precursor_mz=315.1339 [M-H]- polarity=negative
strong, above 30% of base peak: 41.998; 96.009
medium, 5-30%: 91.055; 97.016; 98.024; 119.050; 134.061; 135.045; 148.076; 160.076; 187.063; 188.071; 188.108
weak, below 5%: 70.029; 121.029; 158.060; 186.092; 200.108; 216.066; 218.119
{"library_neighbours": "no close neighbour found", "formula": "C17H20N2O4", "smiles": "c1cc(C(=O)N2CCCC2CO)ccc1CC1CC(=O)NC1=O", "name": "3-({4-[(2R)-2-(hydroxymethyl)pyrrolidine-1-carbonyl]phenyl}methyl)pyrrolidine-2,5-dione", "instrument": "Orbitrap ID-X", "collision_energy": "NCE 60%"}
